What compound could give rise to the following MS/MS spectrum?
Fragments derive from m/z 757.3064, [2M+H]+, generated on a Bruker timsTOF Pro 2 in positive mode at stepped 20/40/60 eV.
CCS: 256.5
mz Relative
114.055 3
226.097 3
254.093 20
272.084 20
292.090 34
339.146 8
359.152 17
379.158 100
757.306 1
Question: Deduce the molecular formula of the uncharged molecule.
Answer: C18H20F2N4O3
Question: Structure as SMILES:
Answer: Cc1ccc(NC(=O)c2cn(C)nc2C(F)F)cc1C(=O)N1CCOCC1
